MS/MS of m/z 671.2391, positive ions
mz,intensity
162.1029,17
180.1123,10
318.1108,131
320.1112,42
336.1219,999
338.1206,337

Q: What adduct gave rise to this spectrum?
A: [2M+H]+
Q: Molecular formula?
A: C15H18ClN5O2
Q: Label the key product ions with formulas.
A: 336.1219 C15H19ClN5O2+, 318.1108 C15H17ClN5O+
Q: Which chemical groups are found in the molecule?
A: amide, alcohol, pyridine, aryl chloride
Q: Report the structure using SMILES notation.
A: Cn1cnnc1C1CC(O)C(CNC(=O)c2cncc(Cl)c2)C1
Q: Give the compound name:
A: 5-chloro-N-{[(1R,2R,4S)-2-hydroxy-4-(4-methyl-4H-1,2,4-triazol-3-yl)cyclopentyl]methyl}pyridine-3-carboxamide
Q: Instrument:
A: Bruker timsTOF Pro 2
Q: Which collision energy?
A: 40 eV
Q: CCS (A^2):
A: 241.3
